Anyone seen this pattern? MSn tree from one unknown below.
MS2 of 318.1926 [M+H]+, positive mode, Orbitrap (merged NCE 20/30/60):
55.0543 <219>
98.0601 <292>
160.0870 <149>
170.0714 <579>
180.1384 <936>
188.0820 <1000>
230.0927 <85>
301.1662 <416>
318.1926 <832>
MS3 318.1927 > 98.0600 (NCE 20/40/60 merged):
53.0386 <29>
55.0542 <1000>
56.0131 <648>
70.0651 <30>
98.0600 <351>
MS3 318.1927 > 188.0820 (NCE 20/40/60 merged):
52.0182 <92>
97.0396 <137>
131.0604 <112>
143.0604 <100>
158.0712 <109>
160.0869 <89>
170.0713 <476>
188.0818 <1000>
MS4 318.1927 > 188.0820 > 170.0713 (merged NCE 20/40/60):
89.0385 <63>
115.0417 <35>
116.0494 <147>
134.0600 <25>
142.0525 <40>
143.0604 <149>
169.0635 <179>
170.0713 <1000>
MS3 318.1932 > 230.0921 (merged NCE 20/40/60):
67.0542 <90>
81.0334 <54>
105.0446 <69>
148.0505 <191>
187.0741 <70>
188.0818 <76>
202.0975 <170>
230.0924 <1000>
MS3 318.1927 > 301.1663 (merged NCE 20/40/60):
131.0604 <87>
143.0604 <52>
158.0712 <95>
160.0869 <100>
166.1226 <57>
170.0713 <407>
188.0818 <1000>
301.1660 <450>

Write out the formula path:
C16H24N5O2+ -(C11H16N4O)-> C5H8NO+
C16H24N5O2+ -(C6H14N2O)-> C10H10N3O+ -(H2O)-> C10H8N3+
C16H24N5O2+ -(C4H12N2)-> C12H12N3O2+
C16H24N5O2+ -(H3N)-> C16H21N4O2+
Formula	C16H23N5O2
Smiles	C1CC(CC(=O)N2CCCC2)CCN1c1nccnc1C(N)=O
